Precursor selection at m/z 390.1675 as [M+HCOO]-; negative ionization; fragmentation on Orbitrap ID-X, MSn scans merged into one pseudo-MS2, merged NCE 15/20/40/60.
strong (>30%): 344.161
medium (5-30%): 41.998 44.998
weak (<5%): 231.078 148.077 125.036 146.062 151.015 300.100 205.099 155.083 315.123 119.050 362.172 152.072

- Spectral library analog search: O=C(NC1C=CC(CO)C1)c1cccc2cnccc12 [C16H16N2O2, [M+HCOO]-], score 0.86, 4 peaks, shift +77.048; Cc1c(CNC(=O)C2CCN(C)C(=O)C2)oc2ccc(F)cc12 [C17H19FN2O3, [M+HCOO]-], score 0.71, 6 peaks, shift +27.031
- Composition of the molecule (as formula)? C18H23N3O4
- Assign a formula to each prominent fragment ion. 344.161 C18H22N3O4-, 231.078 C12H11N2O3-, 148.077 C9H10NO-, 125.036 C5H5N2O2-, 41.998 CNO-
- Total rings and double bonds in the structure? 9
- Structural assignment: CCC1(CC)NC(=O)N(CC(=O)N2CCc3ccc(O)cc3C2)C1=O
